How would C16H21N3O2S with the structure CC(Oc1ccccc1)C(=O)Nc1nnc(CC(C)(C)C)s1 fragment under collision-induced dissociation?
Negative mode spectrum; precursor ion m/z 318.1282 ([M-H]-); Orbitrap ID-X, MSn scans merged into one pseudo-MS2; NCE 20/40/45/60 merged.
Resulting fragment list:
peaks = [
    (41.014,10),
    (65.040,9,"C5H5-"),
    (93.034,100,"C6H5O-"),
    (95.025,42),
    (117.046,48),
    (171.059,4),
    (189.067,25),
    (224.086,38,"C10H14N3OS-"),
    (246.106,7,"C13H16N3S-"),
    (318.128,61,"C16H20N3O2S-")
]
